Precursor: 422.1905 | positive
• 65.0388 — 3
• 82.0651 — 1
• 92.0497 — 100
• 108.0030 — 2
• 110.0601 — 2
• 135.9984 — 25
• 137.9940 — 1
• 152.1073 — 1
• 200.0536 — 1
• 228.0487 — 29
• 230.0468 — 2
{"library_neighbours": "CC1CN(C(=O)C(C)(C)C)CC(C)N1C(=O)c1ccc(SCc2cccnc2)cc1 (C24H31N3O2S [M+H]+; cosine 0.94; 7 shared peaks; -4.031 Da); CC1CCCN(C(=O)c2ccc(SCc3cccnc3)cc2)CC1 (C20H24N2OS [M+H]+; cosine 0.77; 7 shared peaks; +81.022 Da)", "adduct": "[M+H]+", "formula": "C24H27N3O2S", "smiles": "O=C(c1ccc(SCc2cccnc2)cc1)N1CCC2C(CCC(=O)N2C2CC2)C1", "instrument": "Bruker timsTOF Pro 2", "collision_energy": "60 eV", "ccs": "191.7"}
